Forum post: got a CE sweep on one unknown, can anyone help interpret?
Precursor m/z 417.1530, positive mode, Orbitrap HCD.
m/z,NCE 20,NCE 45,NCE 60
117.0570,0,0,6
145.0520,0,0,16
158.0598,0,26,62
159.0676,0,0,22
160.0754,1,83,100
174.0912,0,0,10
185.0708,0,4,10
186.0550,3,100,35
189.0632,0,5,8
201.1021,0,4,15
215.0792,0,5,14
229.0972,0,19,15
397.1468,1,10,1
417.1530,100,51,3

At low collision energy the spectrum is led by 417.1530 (C21H20F3N4O2+); at high energy, 160.0754 (C10H10NO+) takes over.
1. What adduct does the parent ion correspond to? [M+H]+
2. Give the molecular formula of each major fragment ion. 229.0972 C13H13N2O2+, 215.0792 C10H10F3N2+, 201.1021 C12H13N2O+, 186.0550 C11H8NO2+, 185.0708 C11H9N2O+, 160.0754 C10H10NO+, 158.0598 C10H8NO+
3. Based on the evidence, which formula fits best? C21H19F3N4O2
4. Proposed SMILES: COc1ccc2nccc(C(=O)N3CCN(c4ccc(C(F)(F)F)cn4)CC3)c2c1
